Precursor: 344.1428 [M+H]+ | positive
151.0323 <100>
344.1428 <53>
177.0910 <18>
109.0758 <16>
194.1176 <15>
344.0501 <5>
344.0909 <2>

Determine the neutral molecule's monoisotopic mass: 343.1354. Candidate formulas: C12H20F3N3O5 (+0.1 ppm), C18H21N3O2S (+0.2 ppm), C16H15F2N7 (-0.5 ppm), C11H21N9S2 (-1.8 ppm), C12H27Cl2N5S (-2.6 ppm); 29 CHNOPSFCl formulas within 5 ppm. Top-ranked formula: C18H21N3O2S. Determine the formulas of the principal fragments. 194.1176 C11H16NO2+; 177.0910 C11H13O2+; 151.0323 C7H7N2S+; 109.0758 C6H9N2+. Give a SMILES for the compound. CC(C)COc1ccc(C(=O)NC(=S)NCc2cccnc2)cc1. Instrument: Orbitrap ID-X. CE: NCE 20.
